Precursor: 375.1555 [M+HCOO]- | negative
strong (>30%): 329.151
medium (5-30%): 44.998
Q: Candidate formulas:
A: C10H26N4O6S (0.0 ppm), C18H22N2O4 (-2.0 ppm), C10H24ClFN6O3 (-2.9 ppm), C9H21F3N8S (+3.3 ppm); 23 CHNOPSFCl formulas within 5 ppm
Q: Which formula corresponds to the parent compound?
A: C18H22N2O4
Q: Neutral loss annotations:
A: CH2O2 (formic acid from the adduct) to 329.151
Q: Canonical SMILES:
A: COC(=O)c1cc2cc(NC(=O)CCC3CCNCC3)ccc2o1
Q: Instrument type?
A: Orbitrap ID-X
Q: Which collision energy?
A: NCE 15%
